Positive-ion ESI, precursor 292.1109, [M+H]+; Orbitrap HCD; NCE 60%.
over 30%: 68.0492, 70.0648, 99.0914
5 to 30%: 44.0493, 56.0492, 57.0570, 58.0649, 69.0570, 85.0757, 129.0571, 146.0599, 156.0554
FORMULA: C14H17N3O2S
FRAGMENTS: 99.0914 C5H11N2+, 70.0648 C4H8N+, 68.0492 C4H6N+
CLASS: Isoquinolines and derivatives
SMILES: O=S(=O)(c1cccc2cnccc12)N1CCCNCC1
NAME: Fasudil
